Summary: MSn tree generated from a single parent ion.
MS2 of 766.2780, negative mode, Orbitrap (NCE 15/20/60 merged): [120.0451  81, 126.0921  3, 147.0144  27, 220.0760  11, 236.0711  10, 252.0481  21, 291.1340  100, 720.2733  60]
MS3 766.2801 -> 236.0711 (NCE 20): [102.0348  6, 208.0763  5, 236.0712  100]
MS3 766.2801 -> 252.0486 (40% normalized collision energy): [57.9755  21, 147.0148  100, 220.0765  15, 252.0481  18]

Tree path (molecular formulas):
C42H44N3O9S- -(C27H34N2O8)-> C15H10NOS-
{"adduct": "[M+HCOO]-", "formula": "C41H43N3O7S", "smiles": "O=C(CCCCCCC(=O)Nc1ccc(C2OC(CSc3nc(-c4ccccc4)c(-c4ccccc4)o3)CC(c3ccc(CO)cc3)O2)cc1)NO", "name": "Tubacin"}
